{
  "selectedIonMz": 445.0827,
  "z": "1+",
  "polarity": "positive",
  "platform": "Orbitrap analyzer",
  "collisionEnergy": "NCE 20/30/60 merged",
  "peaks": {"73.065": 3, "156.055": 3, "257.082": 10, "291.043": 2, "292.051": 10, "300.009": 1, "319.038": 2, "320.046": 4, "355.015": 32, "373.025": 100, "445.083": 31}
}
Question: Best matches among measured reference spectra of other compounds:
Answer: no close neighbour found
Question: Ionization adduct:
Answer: [M+H]+
Question: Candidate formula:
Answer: C21H18Cl2N4O3
Question: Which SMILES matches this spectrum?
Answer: COCC(C)OC(=O)c1c(N)n(-c2cc(Cl)cc(Cl)c2)c2nc3ccccc3nc12
